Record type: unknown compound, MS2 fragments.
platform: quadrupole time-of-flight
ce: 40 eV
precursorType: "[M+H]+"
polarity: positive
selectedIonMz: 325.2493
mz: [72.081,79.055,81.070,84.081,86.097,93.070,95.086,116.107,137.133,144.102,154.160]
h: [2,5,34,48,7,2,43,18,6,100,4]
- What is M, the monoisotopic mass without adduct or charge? 324.2413
- Looking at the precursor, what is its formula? C18H33N2O3+
- Fragment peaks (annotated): 144.102 C7H14NO2+; 137.133 C10H17+; 116.107 C6H14NO+; 95.086 C7H11+; 86.097 C5H12N+; 84.081 C5H10N+; 81.070 C6H9+; 79.055 C6H7+
- Fragment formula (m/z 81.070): C6H9+
- The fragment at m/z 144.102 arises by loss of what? C11H19NO
- Diagnostic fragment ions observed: 72.081 = valine immonium
- Candidate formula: C18H32N2O3
- Ring/double-bond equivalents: 4
- Present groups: amide; methoxy
- Propose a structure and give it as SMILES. COCC(=O)NC(C(=O)NCC1CC1C1CCCCC1)C(C)C
